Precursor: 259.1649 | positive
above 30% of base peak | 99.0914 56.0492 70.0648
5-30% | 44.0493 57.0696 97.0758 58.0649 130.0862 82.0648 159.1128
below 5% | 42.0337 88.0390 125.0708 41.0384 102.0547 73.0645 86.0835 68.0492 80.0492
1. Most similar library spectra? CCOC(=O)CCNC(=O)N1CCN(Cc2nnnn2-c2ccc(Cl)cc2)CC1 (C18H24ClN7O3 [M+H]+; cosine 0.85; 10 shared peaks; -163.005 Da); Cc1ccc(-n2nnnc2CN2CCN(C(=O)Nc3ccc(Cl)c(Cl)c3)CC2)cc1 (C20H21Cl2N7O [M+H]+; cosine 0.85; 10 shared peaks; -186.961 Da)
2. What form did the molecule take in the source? [M+H]+
3. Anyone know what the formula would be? C12H22N2O4
4. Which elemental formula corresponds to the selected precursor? C12H23N2O4+
5. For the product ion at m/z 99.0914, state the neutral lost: C7H12O4
6. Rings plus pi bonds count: 3
7. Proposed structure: COC(=O)C1CN(C(=O)OC(C)(C)C)C(C)CN1
8. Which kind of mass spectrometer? Orbitrap ID-X
9. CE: 60% (normalized)
